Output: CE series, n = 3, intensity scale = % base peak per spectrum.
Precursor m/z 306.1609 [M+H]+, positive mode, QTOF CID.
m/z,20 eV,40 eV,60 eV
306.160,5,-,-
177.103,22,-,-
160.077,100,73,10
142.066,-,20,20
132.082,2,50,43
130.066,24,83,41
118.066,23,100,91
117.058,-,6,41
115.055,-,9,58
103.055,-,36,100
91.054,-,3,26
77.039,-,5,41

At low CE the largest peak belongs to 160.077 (C10H10NO+); by high CE, 103.055 (C8H7+) is largest.
1. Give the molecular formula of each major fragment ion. 177.103 C10H13N2O+, 160.077 C10H10NO+, 142.066 C10H8N+, 132.082 C9H10N+, 130.066 C9H8N+, 118.066 C8H8N+, 117.058 C8H7N+, 115.055 C9H7+
2. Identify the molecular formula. C19H19N3O
3. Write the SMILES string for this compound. CC(NCC1CC(=O)Nc2ccccc21)c1cccc(C#N)c1
4. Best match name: 3-(1-{[(2-oxo-1,2,3,4-tetrahydroquinolin-4-yl)methyl]amino}ethyl)benzonitrile
